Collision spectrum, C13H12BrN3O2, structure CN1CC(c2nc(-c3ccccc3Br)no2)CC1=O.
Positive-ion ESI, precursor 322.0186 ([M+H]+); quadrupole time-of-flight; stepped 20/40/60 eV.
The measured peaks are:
<mass>70.066 98.060 126.055 196.971 322.019</mass>
<rel_int>8 100 22 12 17</rel_int>
<annotation>"C4H8N+" "C5H8NO+" "" "C7H6BrN2+" "C13H13BrN3O2+"</annotation>
